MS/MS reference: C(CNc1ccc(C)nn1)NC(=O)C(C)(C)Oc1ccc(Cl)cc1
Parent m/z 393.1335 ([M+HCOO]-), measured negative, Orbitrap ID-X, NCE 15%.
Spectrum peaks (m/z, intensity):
# tall [>30%]
44.998 261.090 347.127 [C17H20ClN4O2-]
